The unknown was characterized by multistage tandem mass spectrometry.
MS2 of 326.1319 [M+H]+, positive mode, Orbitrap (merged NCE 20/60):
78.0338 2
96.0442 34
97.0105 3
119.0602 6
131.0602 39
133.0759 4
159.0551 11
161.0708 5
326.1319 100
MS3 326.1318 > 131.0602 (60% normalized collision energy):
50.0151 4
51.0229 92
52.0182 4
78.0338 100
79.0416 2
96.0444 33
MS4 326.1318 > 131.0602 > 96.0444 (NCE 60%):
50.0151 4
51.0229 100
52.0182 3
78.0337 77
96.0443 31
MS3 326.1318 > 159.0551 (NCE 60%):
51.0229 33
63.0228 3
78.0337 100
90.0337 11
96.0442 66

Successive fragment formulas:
C18H20N3OS+ -(C10H13NOS)-> C8H7N2+
C18H20N3OS+ -(C9H13NS)-> C9H7N2O+
- Elemental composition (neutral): C18H19N3OS
- Which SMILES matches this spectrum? Cc1nc2ccccn2c1C(=O)N1CCC(c2cccs2)CC1
